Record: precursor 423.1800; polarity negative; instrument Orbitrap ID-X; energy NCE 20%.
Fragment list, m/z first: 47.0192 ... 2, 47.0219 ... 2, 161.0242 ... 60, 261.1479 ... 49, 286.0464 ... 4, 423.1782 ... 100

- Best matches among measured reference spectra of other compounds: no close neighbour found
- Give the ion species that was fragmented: [M-H]-
- Possible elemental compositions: C19H33ClO8 (+2.1 ppm), C18H33O9P (+2.5 ppm), C25H28O6 (-3.1 ppm); 70 CHNOPSFCl formulas within 5 ppm
- Identify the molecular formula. C25H28O6
- Any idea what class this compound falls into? Phenylpropanoids and polyketides > Isoflavonoids > Isoflavans
- Predicted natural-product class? Shikimates and Phenylpropanoids > Isoflavonoids > Isoflavanones
- Structure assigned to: Orientanol E
- Annotation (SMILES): CC(C)=CCc1c(O)c(CC=C(C)C)c(O)c2c1OCC(c1ccc(O)cc1O)C2=O
- Most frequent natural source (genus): Erythrina
